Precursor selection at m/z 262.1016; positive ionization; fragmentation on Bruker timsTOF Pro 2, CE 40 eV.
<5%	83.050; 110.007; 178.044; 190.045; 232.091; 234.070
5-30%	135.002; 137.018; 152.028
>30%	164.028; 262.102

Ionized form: [M+H]+. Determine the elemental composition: C13H15N3OS. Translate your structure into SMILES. c1nc(N2CCC3(CCOC3)C2)c2ccsc2n1. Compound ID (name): 7-{thieno[2,3-d]pyrimidin-4-yl}-2-oxa-7-azaspiro[4.4]nonane.
